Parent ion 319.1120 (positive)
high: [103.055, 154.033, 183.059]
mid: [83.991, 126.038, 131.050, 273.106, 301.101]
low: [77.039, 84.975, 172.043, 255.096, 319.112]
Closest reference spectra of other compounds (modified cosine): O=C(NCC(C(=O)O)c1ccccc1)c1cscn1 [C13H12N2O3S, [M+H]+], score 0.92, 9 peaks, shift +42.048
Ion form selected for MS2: [M+H]+
Determine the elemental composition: C16H18N2O3S
Are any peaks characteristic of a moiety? 77.039 = phenyl
Functional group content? carboxylic acid; amide; benzene ring; thiazole
Proper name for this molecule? 2-phenyl-3-{[2-(propan-2-yl)-1,3-thiazol-4-yl]formamido}propanoic acid
2D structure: CC(C)c1nc(C(=O)NCC(C(=O)O)c2ccccc2)cs1
Which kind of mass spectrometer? Bruker timsTOF Pro 2
Which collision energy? 20/40/60 eV combined
Collision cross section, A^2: 173.6
